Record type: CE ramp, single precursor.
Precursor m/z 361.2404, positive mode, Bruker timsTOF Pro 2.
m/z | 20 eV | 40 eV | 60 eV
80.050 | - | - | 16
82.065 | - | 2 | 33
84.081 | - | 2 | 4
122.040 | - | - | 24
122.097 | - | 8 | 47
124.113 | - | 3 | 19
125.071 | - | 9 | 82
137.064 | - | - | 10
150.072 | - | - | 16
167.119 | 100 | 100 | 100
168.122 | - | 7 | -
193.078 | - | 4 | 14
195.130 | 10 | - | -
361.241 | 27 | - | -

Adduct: [M+H]+
Fragments: 193.078 C10H10FN2O+; 167.119 C9H15N2O+; 150.072 C9H9FN+; 137.064 C8H8FN+; 125.071 C6H9N2O+; 124.113 C8H14N+; 122.097 C8H12N+; 122.040 C7H5FN+
Formula: C20H29FN4O
Smiles: O=C(NCC1CCN(C2CC2)C1)N1CCC(Nc2ccc(F)cc2)CC1
